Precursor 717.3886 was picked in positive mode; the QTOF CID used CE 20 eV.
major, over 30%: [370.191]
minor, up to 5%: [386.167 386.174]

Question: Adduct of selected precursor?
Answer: [2M+Na]+
Question: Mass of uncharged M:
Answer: 347.2009
Question: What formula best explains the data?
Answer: C19H26FN3O2
